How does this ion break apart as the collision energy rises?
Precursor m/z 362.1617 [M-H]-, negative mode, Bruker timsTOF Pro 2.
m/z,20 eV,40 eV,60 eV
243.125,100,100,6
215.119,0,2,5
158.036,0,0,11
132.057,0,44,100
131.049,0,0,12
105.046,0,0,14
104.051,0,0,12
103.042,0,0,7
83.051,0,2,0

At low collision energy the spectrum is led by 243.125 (C13H15N4O-); at high energy, 132.057 (C7H6N3-) takes over.
MolecularFormula: C20H21N5O2
What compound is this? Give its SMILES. O=C(Nc1ccc2[nH]ncc2c1)C1CCCN(C(=O)Nc2ccccc2)C1
Annotated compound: N3-(1H-indazol-5-yl)-N1-phenylpiperidine-1,3-dicarboxamide
